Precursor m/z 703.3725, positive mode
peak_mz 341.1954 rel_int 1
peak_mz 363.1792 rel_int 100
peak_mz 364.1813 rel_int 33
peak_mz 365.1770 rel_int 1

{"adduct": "[2M+Na]+", "neutral_mass": "340.1899", "formula": "C19H24N4O2", "instrument": "Bruker timsTOF Pro 2", "collision_energy": "20 eV", "ccs": "254.4"}
